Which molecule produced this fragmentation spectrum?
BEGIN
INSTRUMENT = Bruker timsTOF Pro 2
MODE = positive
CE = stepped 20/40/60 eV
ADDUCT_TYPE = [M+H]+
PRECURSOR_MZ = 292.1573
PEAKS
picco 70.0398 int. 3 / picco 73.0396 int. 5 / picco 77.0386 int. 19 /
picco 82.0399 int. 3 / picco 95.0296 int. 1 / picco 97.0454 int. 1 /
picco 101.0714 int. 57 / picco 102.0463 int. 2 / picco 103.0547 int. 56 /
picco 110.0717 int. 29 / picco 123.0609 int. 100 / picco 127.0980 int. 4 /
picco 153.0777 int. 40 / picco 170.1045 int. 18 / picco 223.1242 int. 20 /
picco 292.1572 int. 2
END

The [M+H]+ assignment implies a neutral mass of 292.1573 - 1.0073 = 291.1500 Da.
There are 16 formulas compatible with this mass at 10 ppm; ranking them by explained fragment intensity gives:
C14H18FN5O +1.7 ppm, 100%
C11H19F2N5O2 -2.3 ppm, 84%
C9H21N7O2S +7.8 ppm, 84%
C12H23FN3O2P -4.0 ppm, 79%
Top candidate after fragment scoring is C14H18FN5O at +1.7 ppm with RDBE 8.
Interpretation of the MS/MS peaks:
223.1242 C12H16FN2O+, loss of C2H3N3
170.1045 C6H12N5O+, loss of C8H7F
153.0777 C6H9N4O+, loss of C8H10FN
123.0609 C8H8F+, loss of C6H11N5O
110.0717 C5H8N3+, loss of C9H11FN2O
103.0547 C8H7+, loss of C6H12FN5O
101.0714 C4H9N2O+, loss of C10H10FN3
77.0386 C6H5+, loss of C8H14FN5O; phenyl
73.0396 C2H5N2O+, loss of C12H14FN3
Substructure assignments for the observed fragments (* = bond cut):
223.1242 *CCCNC(=O)NC(C)c1ccc(F)cc1
170.1045 *NC(=O)NCCCn1cncn1
153.0777 *C(=O)NCCCn1cncn1
123.0609 *C(C)c1ccc(F)cc1
The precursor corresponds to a C14H18FN5O species with structure n1cnn(CCCNC(=O)NC(C)c2ccc(F)cc2)c1.
